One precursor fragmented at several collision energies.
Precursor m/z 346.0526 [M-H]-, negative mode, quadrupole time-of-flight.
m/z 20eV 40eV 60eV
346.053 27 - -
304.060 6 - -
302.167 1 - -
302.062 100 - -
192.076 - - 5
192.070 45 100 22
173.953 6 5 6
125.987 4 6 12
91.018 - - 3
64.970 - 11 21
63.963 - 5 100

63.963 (O2S-) becomes the base peak at high energy, while 302.062 (C13H17ClNO3S-) holds that role at low energy.
1. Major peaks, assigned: 302.062 C13H17ClNO3S-; 192.070 C7H14NO3S-; 63.963 O2S-
2. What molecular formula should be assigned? C14H18ClNO5S
3. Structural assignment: c1c(Cl)cc(C(=O)O)cc1S(=O)(=O)N1CCC(C)OC(C)C1
4. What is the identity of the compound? rac-3-chloro-5-{[(2R,7S)-2,7-dimethyl-1,4-oxazepan-4-yl]sulfonyl}benzoic acid
